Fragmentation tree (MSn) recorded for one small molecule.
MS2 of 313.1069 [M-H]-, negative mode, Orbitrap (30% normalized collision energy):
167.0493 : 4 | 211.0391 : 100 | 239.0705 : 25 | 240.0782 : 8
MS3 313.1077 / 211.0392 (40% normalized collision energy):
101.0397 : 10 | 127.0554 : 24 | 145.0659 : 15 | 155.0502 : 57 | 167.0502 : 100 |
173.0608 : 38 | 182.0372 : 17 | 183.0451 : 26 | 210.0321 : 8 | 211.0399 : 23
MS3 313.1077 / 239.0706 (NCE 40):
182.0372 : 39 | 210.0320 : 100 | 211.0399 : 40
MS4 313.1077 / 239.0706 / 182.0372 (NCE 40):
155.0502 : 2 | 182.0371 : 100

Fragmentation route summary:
C18H17O5-, minus C5H10O2 gives C13H7O3-
C18H17O5-, minus C3H6O2 gives C15H11O3-
Q: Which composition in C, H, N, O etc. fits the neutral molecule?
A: C18H18O5
Q: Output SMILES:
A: c1(C(=O)c2ccc(OCC)c(OCC)c2)ccccc1C(=O)O
